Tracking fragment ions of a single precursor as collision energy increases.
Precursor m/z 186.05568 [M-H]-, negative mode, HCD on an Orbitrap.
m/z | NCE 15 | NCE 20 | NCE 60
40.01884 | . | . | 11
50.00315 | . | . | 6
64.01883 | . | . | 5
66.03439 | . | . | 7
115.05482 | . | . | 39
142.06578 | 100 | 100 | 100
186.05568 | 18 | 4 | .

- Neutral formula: C11H9NO2
- Propose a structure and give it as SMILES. c1cccc(-c2cc[nH]c2C(=O)O)c1
